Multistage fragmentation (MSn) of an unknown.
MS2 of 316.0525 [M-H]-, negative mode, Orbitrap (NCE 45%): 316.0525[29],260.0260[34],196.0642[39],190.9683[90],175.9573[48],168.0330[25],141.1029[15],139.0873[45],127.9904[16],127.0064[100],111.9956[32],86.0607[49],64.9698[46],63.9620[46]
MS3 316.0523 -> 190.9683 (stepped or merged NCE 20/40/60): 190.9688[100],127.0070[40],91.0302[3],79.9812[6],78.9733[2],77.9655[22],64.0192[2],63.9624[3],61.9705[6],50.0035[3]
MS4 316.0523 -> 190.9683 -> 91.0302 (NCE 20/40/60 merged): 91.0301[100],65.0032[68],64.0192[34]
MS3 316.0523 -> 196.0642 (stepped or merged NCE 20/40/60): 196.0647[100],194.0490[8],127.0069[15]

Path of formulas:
C12H15ClN3O3S- -(C7H11NO)-> C5H4ClN2O2S- -(ClHO2S)-> C5H3N2-
Write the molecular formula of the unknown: C12H16ClN3O3S
Structure, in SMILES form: CCC(=O)N1CCC(NS(=O)(=O)c2cncc(Cl)c2)C1
